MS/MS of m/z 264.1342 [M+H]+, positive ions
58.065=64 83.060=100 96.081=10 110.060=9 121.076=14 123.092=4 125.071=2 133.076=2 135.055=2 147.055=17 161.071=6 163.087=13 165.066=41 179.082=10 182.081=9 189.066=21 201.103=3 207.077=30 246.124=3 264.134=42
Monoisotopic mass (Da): 263.1270
Candidate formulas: C13H17N3O3 (-0.3 ppm), C11H19F2N3S (+0.6 ppm), C8H18ClN7O (+3.0 ppm), C7H18N7O2P (+3.7 ppm), C10H18FN3O4 (-4.6 ppm); 6 CHNOPSFCl formulas within 5 ppm
What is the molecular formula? C13H17N3O3
Key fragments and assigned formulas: 207.077 C10H11N2O3+, 189.066 C10H9N2O2+, 165.066 C8H9N2O2+, 83.060 C4H7N2+, 58.065 C3H8N+
Best-matching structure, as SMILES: Cn1nccc1C1C(C(=O)O)CCC(=O)N1C1CC1
MS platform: Orbitrap ID-X
CE: NCE 30%
